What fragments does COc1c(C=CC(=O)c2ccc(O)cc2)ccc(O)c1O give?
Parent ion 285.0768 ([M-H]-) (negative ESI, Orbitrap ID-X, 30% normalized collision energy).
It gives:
150.0322:100[C8H6O3-] 176.0107:3[C9H4O4-] 177.0191:10[C9H5O4-] 270.0525:57[C15H10O5-] 285.0758:7[C16H13O5-]
